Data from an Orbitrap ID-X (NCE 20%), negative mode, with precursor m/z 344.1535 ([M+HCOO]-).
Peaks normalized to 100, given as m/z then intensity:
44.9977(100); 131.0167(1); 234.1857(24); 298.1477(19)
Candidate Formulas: C13H27F2NS2 (0.0 ppm), C15H25NO3S (-0.7 ppm), C12H23F2NO5 (+2.9 ppm), C12H26FNO4S (-4.5 ppm); 11 CHNOPSFCl formulas within 5 ppm
Formula: C15H25NO3S
Fragments: 298.1477 C15H24NO3S-; 234.1857 C15H24NO-
Smiles: CCC(NC(=O)CC1C=CS(=O)(=O)C1)C1CCCCC1
